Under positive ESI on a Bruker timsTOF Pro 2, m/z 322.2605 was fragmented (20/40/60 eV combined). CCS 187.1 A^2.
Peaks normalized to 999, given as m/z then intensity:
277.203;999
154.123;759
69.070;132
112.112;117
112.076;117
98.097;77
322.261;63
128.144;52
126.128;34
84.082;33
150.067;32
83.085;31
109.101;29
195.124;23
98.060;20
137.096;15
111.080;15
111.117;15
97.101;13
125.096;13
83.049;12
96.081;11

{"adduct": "[M+H]+", "candidate_formulas": "C17H31N5O (+1.1 ppm), C14H32FN5O2 (-2.4 ppm), C15H36N3O2P (-4.0 ppm), C16H36ClN3O (-4.6 ppm), C17H36FNOS (+9.5 ppm); 7 CHNOPSFCl formulas within 10 ppm", "formula": "C17H31N5O", "precursor_ion": "C17H32N5O+", "neutral_losses": "C2H7N (dimethylamine or ethylamine) to 277.203", "rdbe": "5", "smiles": "C1(C(C)C)CCN(C(=O)NCC(c2cnn(C)c2)N(C)C)CC1", "name": "N-[2-(dimethylamino)-2-(1-methyl-1H-pyrazol-4-yl)ethyl]-4-(propan-2-yl)piperidine-1-carboxamide"}
